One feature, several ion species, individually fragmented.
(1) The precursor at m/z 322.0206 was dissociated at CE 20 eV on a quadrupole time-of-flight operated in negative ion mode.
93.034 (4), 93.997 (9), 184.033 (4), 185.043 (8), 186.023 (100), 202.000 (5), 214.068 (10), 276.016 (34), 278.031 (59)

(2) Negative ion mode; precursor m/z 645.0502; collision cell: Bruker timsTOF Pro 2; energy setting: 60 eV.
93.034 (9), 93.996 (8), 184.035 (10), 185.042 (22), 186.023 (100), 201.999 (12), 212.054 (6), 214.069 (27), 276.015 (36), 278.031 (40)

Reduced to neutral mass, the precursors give 323.0279 from 322.0206 as [M-H]-; 323.0287 from 645.0502 as [2M-H]-.
1. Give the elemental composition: C14H13NO4S2
2. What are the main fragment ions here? from the [M-H]- precursor, 278.031 C13H12NO2S2-; 276.016 C13H10NO2S2-; 202.000 C7H8NO2S2-; 185.043 C12H9S-; 93.997 CH4NO2S-
3. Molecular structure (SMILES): CNS(=O)(=O)c1ccc(Sc2ccccc2C(=O)O)cc1
